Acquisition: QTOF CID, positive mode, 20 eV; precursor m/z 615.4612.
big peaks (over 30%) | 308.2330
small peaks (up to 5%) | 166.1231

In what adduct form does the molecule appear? [2M+H]+. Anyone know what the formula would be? C17H29N3O2. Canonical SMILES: O=C(NC1CCCCC1)NC1CC(=O)N(C2CCCCC2)C1. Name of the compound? 1-cyclohexyl-3-(1-cyclohexyl-5-oxopyrrolidin-3-yl)urea.
